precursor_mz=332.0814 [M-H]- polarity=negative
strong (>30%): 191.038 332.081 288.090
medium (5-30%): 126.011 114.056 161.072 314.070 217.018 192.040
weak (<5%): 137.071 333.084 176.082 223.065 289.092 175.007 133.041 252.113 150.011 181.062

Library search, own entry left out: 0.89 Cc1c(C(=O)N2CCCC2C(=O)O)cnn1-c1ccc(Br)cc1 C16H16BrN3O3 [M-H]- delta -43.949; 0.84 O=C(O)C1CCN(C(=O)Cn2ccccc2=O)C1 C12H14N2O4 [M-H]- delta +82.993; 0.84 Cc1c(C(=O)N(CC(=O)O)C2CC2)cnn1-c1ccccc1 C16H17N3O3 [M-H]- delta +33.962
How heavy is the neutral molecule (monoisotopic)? 333.0880
Molecular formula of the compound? C16H16ClN3O3
Neutral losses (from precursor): H2O (water) to 314.070; CO2 (carbon dioxide) to 288.090
Q: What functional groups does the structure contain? carboxylic acid; amide; benzene ring; pyrrolidine; pyrazole; aryl chloride
Suggested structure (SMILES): Cc1c(C(=O)N2CCCC2C(=O)O)cnn1-c1cccc(Cl)c1
Instrument: Bruker timsTOF Pro 2
Collision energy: stepped 20/40/60 eV
Collision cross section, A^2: 178.9
